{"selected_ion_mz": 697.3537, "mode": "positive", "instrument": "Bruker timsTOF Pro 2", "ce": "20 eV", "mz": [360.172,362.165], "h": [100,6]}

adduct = [2M+Na]+
formula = C17H27N3O2S
